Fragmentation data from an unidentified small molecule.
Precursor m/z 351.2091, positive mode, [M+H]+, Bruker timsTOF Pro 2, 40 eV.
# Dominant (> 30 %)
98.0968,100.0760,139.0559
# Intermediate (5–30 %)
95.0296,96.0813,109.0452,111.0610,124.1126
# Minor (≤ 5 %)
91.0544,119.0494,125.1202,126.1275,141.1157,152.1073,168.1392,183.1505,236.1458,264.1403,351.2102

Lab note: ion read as [M+H]+, so M = 351.2091 - 1.0073 = 350.2018 Da.
The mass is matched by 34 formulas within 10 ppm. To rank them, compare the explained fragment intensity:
C19H27FN2O3 +3.6 ppm, 98%
C12H27FN8OS +1.6 ppm, 97%
C13H28FN6O2P +6.5 ppm, 97%
C12H24F2N8O2 +8.0 ppm, 97%
C14H25F3N6O -6.8 ppm, 96%
Fragment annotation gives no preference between C19H27FN2O3 and C12H24F2N8O2; C19H27FN2O3 is the formula (+3.6 ppm, RDBE 7).
Main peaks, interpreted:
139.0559 C8H8FO+, loss of C11H20N2O2
124.1126 C8H14N+, loss of C11H14FNO3
111.0610 C7H8F+, loss of C12H20N2O3
109.0452 C7H6F+, loss of C12H22N2O3; fluorobenzyl
100.0760 C5H10NO+, loss of C14H18FNO2; methylene-morpholinium
98.0968 C6H12N+, loss of C13H16FNO3
96.0813 C6H10N+, loss of C13H18FNO3
Annotated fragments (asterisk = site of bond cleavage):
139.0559 *C(C)Oc1cccc(F)c1
100.0760 *CN1CCOCC1
98.0968 *CC1CCN(*)CC1
96.0813 *CC1CCN(*)CC1
Assigned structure CC(Oc1cccc(F)c1)C(=O)N1CCC(CN2CCOCC2)CC1; molecular formula C19H27FN2O3.
